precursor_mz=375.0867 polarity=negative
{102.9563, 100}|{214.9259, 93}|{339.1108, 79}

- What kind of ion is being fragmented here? [M+Cl]-
- Monoisotopic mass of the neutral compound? 340.1172
- Deduce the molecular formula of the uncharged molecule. C17H16N4O4
- Give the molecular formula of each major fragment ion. 339.1108 C17H15N4O4-
- Report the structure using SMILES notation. Cc1noc(C)c1C(=O)Nc1cccc(-n2ncc(C(=O)O)c2C)c1
- MS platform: Orbitrap ID-X
- CE: merged NCE 20/30/60
